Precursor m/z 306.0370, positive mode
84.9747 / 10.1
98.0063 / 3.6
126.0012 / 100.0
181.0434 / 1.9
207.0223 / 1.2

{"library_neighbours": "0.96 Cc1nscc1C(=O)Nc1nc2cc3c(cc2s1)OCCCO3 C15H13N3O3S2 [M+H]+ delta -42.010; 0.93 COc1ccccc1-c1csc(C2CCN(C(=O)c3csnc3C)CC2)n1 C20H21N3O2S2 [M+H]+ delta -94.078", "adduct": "[M+H]+", "candidate_formulas": "C7H10F3N3O5S (+1.3 ppm), C13H11N3O2S2 (+1.5 ppm), C10H7ClF3N5O (+2.0 ppm), C7H14Cl2FN5OS (+5.6 ppm), C11H10F3N3S2 (+9.5 ppm); 67 CHNOPSFCl formulas within 10 ppm", "formula": "C13H11N3O2S2", "fragments": "126.0012 C5H4NOS+; 98.0063 C4H4NS+", "groups": "amide, methoxy, benzene ring, thiazole", "smiles": "COc1cccc2sc(NC(=O)c3csnc3C)nc12", "instrument": "Bruker timsTOF Pro 2", "collision_energy": "40 eV", "ccs": "167.9"}
